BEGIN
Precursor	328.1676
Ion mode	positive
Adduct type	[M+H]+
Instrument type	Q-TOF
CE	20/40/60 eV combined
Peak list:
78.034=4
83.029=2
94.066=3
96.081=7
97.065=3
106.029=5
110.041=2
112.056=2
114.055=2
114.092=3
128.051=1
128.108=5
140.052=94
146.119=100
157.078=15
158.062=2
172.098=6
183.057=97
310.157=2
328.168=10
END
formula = C15H22FN3O4
smiles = COc1ccnc(CNC(=O)N2CC(OC)CC2(C)CO)c1F
